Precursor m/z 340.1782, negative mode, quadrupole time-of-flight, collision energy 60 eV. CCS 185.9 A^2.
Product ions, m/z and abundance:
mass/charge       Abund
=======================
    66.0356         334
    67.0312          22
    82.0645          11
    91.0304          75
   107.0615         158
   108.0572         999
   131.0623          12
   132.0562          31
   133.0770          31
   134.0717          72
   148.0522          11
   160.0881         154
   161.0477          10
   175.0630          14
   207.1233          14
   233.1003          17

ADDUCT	[M-H]-
NEUTRAL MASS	341.1852
PRECURSOR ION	C18H22N5O2-
FORMULA	C18H23N5O2
RDBE	10
SMILES	Cc1nccc(NC2COCCC2NC(=O)c2cccn2C2CC2)n1
NAME	1-cyclopropyl-N-[(3S,4S)-3-[(2-methylpyrimidin-4-yl)amino]oxan-4-yl]-1H-pyrrole-2-carboxamide
